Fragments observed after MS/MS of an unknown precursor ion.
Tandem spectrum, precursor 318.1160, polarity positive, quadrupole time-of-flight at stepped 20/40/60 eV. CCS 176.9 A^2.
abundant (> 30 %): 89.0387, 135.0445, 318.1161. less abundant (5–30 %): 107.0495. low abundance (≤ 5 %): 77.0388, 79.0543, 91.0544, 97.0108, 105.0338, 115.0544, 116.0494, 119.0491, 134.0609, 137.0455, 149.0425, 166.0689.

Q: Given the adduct [M+H]+, what is the neutral mass? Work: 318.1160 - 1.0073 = 317.1087 Da.
Accurate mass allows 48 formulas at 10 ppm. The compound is C17H19NO3S (+0.5 ppm, 9 rings plus double bonds).
Diagnostic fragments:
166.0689 C9H12NS+, loss of C8H8O3
135.0445 C8H7O2+, loss of C9H13NOS
107.0495 C7H7O+, loss of C10H13NO2S
89.0387 C7H5+, loss of C10H15NO3S
77.0388 C6H5+, loss of C11H15NO3S; phenyl
What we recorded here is [(3S,4R)-1-[3-(hydroxymethyl)benzoyl]-4-(thiophen-3-yl)pyrrolidin-3-yl]methanol, with formula C17H19NO3S and SMILES c1ccc(C(=O)N2CC(CO)C(c3ccsc3)C2)cc1CO.
